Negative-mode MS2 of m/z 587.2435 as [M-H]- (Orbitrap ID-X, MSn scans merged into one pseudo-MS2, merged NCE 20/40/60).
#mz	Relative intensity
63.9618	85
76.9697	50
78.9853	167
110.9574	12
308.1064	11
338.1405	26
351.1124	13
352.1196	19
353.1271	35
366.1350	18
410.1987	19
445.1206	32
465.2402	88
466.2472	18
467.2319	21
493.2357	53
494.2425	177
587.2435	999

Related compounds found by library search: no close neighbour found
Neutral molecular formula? C28H37FN6O5S
Determine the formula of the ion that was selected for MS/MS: C28H36FN6O5S-
Can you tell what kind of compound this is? Diazines / Pyrimidines and pyrimidine derivatives
Give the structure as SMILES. COc1ncc(-c2nc(N3CCOCC3)nc3c(CN4CCC(C(C)(C)O)CC4)cc(F)cc23)cc1NS(C)(=O)=O
What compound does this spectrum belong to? linperlisib
